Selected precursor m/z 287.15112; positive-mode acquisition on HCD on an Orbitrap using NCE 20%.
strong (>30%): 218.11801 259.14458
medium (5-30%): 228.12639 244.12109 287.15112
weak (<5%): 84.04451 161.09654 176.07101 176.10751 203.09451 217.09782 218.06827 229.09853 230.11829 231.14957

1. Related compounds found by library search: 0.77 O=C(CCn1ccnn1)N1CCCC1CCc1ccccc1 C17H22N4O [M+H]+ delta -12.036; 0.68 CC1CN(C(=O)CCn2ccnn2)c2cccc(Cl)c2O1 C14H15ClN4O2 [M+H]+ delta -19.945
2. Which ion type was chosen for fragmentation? [M+H]+
3. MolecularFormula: C15H18N4O2
4. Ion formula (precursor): C15H19N4O2+
5. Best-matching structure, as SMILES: COc1ccc2c(c1)CCCCN2C(=O)c1cn(C)nn1
